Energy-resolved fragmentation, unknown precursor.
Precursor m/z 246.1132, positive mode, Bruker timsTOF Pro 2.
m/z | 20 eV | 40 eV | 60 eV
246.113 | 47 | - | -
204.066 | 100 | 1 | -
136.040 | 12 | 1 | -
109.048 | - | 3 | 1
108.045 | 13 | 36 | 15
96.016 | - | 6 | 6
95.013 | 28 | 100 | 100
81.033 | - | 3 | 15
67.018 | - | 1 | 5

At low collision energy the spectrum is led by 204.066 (C11H10NO3+); at high energy, 95.013 (C5H3O2+) takes over.
1. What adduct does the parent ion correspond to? [M+H]+
2. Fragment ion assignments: 204.066 C11H10NO3+, 136.040 C7H6NO2+, 108.045 C6H6NO+, 95.013 C5H3O2+
3. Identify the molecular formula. C14H15NO3
4. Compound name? N-[4-(propan-2-yloxy)phenyl]furan-3-carboxamide
5. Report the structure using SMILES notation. CC(C)Oc1ccc(NC(=O)c2ccoc2)cc1
